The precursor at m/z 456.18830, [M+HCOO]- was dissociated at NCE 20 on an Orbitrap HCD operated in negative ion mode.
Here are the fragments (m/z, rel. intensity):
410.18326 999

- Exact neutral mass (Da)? 411.1907
- Write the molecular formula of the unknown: C21H25N5O4
- What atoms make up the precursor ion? C22H26N5O6-
- Determine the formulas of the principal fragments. 410.18326 C21H24N5O4-
- What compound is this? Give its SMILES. COc1ccc2cc(C(=O)NC3CCN(c4cn(C)c(=O)n(C)c4=O)CC3)[nH]c2c1
